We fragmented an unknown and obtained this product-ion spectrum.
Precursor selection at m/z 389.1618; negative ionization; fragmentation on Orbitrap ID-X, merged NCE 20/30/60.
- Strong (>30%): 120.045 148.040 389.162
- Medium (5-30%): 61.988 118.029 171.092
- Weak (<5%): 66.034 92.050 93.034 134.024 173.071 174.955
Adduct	[M-H]-
Fragments	171.092 C11H11N2-; 148.040 C8H6NO2-; 120.045 C7H6NO-; 118.029 C7H4NO-; 92.050 C6H6N-
Formula	C22H22N4O3
Rdbe	14
Smiles	Cc1nn(CCNC(=O)Cn2c(=O)oc3ccccc32)c(C)c1-c1ccccc1
